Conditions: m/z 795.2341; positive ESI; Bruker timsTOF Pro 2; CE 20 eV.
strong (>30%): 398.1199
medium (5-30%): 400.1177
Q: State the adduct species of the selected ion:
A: [2M+H]+
Q: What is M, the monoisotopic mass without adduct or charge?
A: 397.1130
Q: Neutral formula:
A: C17H23N3O4S2
Q: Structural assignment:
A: C1CCCN(S(=O)(=O)c2ccc(NC(=O)CN3CSCC3=O)cc2)CC1
Q: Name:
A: N-[4-(azepane-1-sulfonyl)phenyl]-2-(4-oxo-1,3-thiazolidin-3-yl)acetamide
